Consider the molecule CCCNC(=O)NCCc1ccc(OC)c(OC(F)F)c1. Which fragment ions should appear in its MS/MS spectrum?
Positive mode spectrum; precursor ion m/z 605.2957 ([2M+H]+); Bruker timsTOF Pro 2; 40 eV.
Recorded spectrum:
productMz=90.0716 | height=13
productMz=150.0904 | height=3 | label=C9H12NO+
productMz=151.0753 | height=8 | label=C9H11O2+
productMz=194.0816 | height=100 | label=C10H12NO3+
productMz=201.0727 | height=9 | label=C10H11F2O2+
productMz=218.0989 | height=4 | label=C10H14F2NO2+
productMz=263.1392 | height=46 | label=C14H19N2O3+
productMz=303.1511 | height=15 | label=C14H21F2N2O3+
